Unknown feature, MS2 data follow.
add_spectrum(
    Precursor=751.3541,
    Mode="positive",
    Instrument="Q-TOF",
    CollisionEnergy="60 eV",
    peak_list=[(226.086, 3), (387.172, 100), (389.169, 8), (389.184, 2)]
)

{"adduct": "[2M+Na]+", "formula": "C19H28N2O3S", "smiles": "Cc1cccc(C(=O)N2CCCC(N(C3CCC3)S(C)(=O)=O)CC2)c1"}
